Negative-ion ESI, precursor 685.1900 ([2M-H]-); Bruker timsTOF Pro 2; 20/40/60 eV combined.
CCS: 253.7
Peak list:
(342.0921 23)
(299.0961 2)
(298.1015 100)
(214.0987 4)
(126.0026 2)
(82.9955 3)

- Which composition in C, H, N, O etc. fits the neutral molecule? C17H17N3O3S
- Write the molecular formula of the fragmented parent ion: C34H33N6O6S2-
- Give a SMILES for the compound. c1(C(=O)O)ccc(C(=O)NCCCc2nc3ccccc3n2C)s1
- Common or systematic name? 5-{[3-(1-methyl-1H-1,3-benzodiazol-2-yl)propyl]carbamoyl}thiophene-2-carboxylic acid
